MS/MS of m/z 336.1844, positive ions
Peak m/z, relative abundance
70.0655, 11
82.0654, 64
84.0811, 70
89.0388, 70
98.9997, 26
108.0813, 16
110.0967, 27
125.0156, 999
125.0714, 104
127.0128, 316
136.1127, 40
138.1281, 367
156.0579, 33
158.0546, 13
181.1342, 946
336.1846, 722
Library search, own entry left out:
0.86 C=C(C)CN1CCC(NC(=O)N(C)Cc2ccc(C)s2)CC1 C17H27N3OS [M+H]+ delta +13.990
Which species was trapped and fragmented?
[M+H]+
What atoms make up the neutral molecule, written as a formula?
C18H26ClN3O
Best-matching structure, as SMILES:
N(C)(Cc1ccccc1Cl)C(=O)NC1CCN(CC(=C)C)CC1
Instrument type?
Bruker timsTOF Pro 2
Collision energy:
20/40/60 eV combined
Collision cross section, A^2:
178.1
